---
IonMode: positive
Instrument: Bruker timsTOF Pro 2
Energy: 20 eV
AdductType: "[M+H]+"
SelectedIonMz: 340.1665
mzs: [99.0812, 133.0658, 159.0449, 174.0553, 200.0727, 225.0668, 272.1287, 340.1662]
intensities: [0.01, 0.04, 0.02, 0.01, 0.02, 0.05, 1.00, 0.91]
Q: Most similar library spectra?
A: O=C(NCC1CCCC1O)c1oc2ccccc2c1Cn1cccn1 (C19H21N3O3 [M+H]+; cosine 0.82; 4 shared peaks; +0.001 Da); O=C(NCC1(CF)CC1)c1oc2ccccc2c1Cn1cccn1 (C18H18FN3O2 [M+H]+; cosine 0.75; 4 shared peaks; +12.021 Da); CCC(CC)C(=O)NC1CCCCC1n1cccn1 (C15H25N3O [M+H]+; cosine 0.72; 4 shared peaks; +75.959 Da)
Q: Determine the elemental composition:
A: C19H21N3O3
Q: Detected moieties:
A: amide; benzene ring; furan; pyrazole
Q: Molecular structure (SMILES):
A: CC1(C)COCC1NC(=O)c1oc2ccccc2c1Cn1cccn1
